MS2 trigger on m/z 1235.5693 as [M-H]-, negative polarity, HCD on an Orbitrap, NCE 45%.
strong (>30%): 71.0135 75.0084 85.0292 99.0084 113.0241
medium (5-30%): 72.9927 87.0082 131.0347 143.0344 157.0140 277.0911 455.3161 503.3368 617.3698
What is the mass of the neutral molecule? 1236.5775. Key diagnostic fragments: 113.0241 = hexuronic-acid or hexose ring fragment. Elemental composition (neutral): C58H92O28. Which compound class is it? Prenol lipids / Terpene glycosides. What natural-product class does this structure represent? Terpenoids / Triterpenoids / Oleanane triterpenoids. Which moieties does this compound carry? carboxylic acid; ester; alcohol; glycoside. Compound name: Butyroside C. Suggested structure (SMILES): CC1OC(OC2C(O)COC(OC3C(C)OC(OC4C(OC(=O)C56CCC(C)(C)CC5C5=CCC7C8(C)CC(O)C(OC9OC(C(=O)O)C(O)C(O)C9O)C(C)(CO)C8C(O)CC7(C)C5(C)CC6)OCC(O)C4O)C(O)C3O)C2O)C(O)C(O)C1O.
